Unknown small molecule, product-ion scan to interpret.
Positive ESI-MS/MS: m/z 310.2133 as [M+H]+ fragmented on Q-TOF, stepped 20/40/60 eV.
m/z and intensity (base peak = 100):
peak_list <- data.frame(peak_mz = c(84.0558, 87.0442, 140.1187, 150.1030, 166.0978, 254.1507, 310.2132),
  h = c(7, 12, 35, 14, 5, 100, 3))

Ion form [M+H]+; neutral M computed as 310.2133 - 1.0073 = 309.2060.
Mass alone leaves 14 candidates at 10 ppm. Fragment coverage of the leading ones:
C9H27N9OS +0.3 ppm, 89%
C16H27N3O3 +2.5 ppm, 100%
C14H32NO4P -2.8 ppm, 100%
C14H24FN7 -5.5 ppm, 93%
Tie-break: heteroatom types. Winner C16H27N3O3 (+2.5 ppm, RDBE 5); runner-up C14H32NO4P needs more element kinds.
Product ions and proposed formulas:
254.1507 C12H20N3O3+, loss of butene (C4H8)
166.0978 C8H12N3O+, loss of C8H16O2
150.1030 C8H12N3+, loss of C8H16O3
140.1187 C7H14N3+, loss of C9H14O3
87.0442 C4H7O2+, loss of C12H21N3O
Fragment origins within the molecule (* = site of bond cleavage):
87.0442 *C1COCCO1
Annotation: O1CCOCC1C(=O)Nc1cc(C(C)(C)C)nn1C(C)(C)C, C16H27N3O3
